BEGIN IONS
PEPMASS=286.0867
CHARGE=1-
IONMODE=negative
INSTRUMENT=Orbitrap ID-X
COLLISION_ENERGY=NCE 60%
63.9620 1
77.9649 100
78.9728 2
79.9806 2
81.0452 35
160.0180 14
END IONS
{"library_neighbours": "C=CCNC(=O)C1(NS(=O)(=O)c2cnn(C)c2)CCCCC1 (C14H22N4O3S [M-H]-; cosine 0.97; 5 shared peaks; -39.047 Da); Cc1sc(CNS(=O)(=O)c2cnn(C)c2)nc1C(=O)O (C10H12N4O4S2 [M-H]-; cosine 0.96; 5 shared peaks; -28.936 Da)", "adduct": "[M-H]-", "neutral_mass": "287.0940", "formula": "C11H17N3O4S", "fragments": "160.0180 C4H6N3O2S-, 81.0452 C4H5N2-, 77.9649 NO2S-", "smiles": "Cn1cc(S(=O)(=O)NCC2(C(=O)O)CCCC2)cn1"}
